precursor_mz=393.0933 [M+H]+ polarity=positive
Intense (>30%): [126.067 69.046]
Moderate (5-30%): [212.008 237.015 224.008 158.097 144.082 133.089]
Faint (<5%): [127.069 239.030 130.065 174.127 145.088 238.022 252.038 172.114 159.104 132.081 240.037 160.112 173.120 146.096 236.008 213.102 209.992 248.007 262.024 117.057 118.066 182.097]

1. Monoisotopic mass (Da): 392.0848
2. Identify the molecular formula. C17H21BrN4O2
3. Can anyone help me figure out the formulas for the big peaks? 237.015 C11H12BrN+, 212.008 C9H11BrN+, 126.067 C5H8N3O+
4. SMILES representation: CCc1cc(Br)cc2c1N(C(=O)Cn1nc(C)n(C)c1=O)CCC2
5. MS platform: Bruker timsTOF Pro 2
6. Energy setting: 60 eV
7. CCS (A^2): 185.9
